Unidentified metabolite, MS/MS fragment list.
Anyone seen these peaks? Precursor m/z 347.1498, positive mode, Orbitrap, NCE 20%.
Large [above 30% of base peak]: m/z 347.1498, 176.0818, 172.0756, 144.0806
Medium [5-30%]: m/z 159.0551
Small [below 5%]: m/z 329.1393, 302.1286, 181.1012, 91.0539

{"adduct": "[M+H]+", "neutral_mass": "346.1430", "formula": "C20H18N4O2", "rdbe": "14", "groups": "amide; benzene ring; indole; furan", "smiles": "Cn1cc(CC(=O)NCc2nccnc2-c2ccco2)c2ccccc21"}
